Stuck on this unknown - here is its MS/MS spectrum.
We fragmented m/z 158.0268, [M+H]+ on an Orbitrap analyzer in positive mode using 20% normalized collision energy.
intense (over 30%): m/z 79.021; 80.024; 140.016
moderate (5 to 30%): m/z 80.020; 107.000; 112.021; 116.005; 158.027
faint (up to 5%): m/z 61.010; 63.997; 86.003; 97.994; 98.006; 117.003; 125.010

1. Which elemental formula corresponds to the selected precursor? C6H8NO2S+
2. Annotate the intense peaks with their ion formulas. 140.016 C6H6NOS+; 112.021 C5H6NS+
3. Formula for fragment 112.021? C5H6NS+
4. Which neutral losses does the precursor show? H2O (water) to 140.016, CH2O2 (formic acid (or H2O + CO)) to 112.021
5. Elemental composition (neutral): C6H7NO2S
6. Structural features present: carboxylic acid; thiazole
7. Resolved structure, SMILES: C(Cc1cscn1)C(=O)O
8. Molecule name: 3-(1,3-thiazol-4-yl)propanoic acid
